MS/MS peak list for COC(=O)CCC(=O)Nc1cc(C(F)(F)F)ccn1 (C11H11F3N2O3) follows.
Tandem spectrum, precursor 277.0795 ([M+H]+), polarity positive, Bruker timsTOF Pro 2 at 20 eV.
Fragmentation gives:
87.0453,71[C4H7O2+] 115.0398,999[C5H7O3+] 163.0486,247[C6H6F3N2+] 199.0491,38 217.0591,347[C9H8F3N2O+] 245.0540,456[C10H8F3N2O2+] 259.0700,37[C11H10F3N2O2+] 277.0804,134[C11H12F3N2O3+]
